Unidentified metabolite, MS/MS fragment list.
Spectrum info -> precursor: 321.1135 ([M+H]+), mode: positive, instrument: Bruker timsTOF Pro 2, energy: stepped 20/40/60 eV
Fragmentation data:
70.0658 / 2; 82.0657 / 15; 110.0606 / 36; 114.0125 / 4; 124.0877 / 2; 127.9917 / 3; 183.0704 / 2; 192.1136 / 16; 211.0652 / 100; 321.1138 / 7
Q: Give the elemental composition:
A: C13H16N6O2S
Q: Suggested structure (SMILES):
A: n1c(C2CCCN2CC(=O)Nc2nncs2)noc1C1CC1
